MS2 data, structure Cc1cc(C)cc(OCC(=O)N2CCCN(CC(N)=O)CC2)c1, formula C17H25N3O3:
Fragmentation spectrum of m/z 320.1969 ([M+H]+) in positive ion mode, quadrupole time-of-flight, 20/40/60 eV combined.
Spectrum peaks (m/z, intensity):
| m/z | rel. int. | ion |
|---|---|---|
| 70.065 | 9 | C4H8N+ |
| 79.055 | 9 | C6H7+ |
| 96.081 | 11 | C6H10N+ |
| 99.068 | 8 | C5H9NO+ |
| 105.070 | 28 | C8H9+ |
| 124.076 | 20 | C7H10NO+ |
| 135.081 | 23 | C9H11O+ |
| 183.045 | 15 |  |
| 220.134 | 17 | C13H18NO2+ |
| 232.134 | 31 | C14H18NO2+ |
| 275.176 | 62 | C16H23N2O2+ |
| 320.198 | 100 | C17H26N3O3+ |
Collision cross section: 171.1
